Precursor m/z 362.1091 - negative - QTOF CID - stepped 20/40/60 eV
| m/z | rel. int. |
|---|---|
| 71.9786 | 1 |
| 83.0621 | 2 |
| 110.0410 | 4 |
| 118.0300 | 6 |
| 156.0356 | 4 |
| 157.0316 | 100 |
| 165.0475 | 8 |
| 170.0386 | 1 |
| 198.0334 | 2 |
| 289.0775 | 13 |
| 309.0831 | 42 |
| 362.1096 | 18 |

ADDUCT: [M-H]-
FORMULA: C16H18FN5O2S
SMILES: CCCn1c(O)nnc1SCC(=O)N(CCC#N)c1ccccc1F
